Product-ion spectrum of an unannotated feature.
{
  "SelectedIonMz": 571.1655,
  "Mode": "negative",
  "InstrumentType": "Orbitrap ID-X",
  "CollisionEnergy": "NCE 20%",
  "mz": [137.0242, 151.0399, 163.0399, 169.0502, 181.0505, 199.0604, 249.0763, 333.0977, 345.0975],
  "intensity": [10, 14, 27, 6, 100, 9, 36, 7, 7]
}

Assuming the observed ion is [M+HCOO]-, M is 571.1655 - 44.9982 = 526.1673 Da.
Tolerance 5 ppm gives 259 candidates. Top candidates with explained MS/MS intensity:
C21H22N10O7 0.0 ppm, 100%
C25H31FO9S 0.0 ppm, 100%
C23H25F3N4O7 -0.4 ppm, 100%
C24H30O13 -2.6 ppm, 100%
Parsimony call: C24H30O13 (-2.6 ppm, RDBE 10) beats C21H22N10O7, which covers the fragments equally but needs more heteroatom kinds.
Main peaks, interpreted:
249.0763 C13H13O5-, loss of C12H18O10
181.0505 C9H9O4-, loss of C16H22O11
163.0399 C9H7O3-, loss of C16H24O12
151.0399 C8H7O3-, loss of C17H24O12
137.0242 C7H5O3-, loss of C18H26O12
Conclusion: 6-O-Veratroylcatalpol, C24H30O13, COc1ccc(C(=O)OC2C3C=COC(OC4OC(CO)C(O)C(O)C4O)C3C3(CO)OC23)cc1OC.
NP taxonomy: Terpenoids / Monoterpenoids / Iridoids monoterpenoids
